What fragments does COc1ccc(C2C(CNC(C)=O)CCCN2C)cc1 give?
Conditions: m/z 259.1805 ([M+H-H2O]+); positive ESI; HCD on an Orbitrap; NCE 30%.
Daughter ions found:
72.0804 95
114.1274 100
146.0597 15
158.0597 29
175.0864 36
217.1333 26
